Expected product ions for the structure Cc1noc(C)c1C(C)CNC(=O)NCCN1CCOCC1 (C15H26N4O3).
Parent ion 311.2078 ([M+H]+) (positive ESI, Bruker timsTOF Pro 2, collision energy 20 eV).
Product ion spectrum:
114.092 (6), 131.118 (21), 138.092 (4), 157.097 (31), 224.140 (48), 311.208 (100)
